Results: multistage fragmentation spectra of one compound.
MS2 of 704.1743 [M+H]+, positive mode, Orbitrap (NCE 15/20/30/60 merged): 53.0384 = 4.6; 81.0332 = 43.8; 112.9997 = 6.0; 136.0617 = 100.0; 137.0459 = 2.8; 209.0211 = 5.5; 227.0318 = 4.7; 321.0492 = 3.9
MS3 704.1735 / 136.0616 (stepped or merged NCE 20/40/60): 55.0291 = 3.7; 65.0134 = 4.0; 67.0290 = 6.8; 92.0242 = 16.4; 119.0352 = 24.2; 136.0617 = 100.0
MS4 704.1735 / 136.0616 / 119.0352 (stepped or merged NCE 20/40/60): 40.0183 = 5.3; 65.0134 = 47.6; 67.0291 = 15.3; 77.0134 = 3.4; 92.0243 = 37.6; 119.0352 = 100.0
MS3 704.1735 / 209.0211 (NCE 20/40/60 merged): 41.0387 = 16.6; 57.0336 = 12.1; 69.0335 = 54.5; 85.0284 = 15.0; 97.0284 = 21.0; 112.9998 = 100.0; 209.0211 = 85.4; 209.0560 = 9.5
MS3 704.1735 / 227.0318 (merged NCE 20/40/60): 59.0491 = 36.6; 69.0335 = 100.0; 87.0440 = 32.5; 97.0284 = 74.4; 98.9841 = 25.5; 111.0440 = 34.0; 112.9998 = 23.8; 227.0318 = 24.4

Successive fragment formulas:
C25H35N7O13PS+, minus C20H29N2O13PS gives C5H6N5+, minus H3N gives C5H3N4+
Q: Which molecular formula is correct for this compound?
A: C25H34N7O13PS
Q: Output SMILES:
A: COC1C(OP(=O)(OCC2OC(n3cnc4c(N)ncnc43)CC2O)SCOC(=O)OC(C)C)C(CO)OC1n1ccc(=O)[nH]c1=O
Q: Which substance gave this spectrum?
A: Inarigivir soproxil
